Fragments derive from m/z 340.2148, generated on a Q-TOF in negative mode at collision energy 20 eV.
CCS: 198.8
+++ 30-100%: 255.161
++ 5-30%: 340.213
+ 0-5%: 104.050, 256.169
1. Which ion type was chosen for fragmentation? [M-H]-
2. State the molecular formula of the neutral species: C19H27N5O
3. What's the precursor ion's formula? C19H26N5O-
4. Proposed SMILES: CC(C)NC(=O)Nc1ccc(CNC2CCCc3c2cnn3C)cc1
